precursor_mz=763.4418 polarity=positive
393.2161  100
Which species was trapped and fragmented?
[2M+Na]+
Deduce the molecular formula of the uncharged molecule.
C22H30N2O3
Write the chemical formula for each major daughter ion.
393.2161 C22H30N2NaO3+
MS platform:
Bruker timsTOF Pro 2
Collision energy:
60 eV
Collision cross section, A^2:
272.5
